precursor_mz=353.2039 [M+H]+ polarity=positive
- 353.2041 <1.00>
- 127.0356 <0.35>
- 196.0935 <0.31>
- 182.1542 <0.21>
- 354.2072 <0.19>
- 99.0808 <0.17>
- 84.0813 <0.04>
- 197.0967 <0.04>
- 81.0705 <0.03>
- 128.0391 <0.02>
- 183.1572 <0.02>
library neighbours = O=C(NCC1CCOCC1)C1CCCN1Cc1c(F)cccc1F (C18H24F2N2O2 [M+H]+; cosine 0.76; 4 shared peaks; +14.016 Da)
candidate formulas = C19H26F2N2O2 (+1.1 ppm), C17H31F2O3P (-3.6 ppm), C25H24N2 (+7.6 ppm), C16H30F2N2O2S (-8.5 ppm); 36 CHNOPSFCl formulas within 10 ppm
formula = C19H26F2N2O2
precursor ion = C19H27F2N2O2+
diagnostic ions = 84.0813 = tetrahydropyridinium (piperidine type)
smiles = CN(CC1CCOCC1)C1CCCN(Cc2ccc(F)cc2F)C1=O
instrument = Bruker timsTOF Pro 2
collision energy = 20/40/60 eV combined
ccs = 182.5
